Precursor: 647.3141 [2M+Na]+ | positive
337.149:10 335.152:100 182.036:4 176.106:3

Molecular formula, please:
C14H24N4O2S
Annotated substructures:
amide, methoxy, thioether
Enter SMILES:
COCCn1cnnc1SC(C)C(=O)N1CCCCCC1
MS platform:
Bruker timsTOF Pro 2
Energy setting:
stepped 20/40/60 eV
CCS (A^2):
251.3
